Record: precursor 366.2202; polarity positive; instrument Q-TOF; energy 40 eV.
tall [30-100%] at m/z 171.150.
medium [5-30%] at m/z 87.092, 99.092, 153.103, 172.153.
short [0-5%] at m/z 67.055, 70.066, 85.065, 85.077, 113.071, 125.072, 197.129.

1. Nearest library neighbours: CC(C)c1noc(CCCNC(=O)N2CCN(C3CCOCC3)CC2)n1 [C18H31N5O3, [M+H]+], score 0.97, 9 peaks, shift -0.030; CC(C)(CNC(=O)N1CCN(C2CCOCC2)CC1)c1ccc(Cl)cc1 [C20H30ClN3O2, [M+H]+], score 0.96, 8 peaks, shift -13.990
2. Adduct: [M+H]+
3. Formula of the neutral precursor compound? C19H28FN3O3
4. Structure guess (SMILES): COC(CNC(=O)N1CCN(C2CCOCC2)CC1)c1ccc(F)cc1
5. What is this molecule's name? N-[2-(4-fluorophenyl)-2-methoxyethyl]-4-(oxan-4-yl)piperazine-1-carboxamide
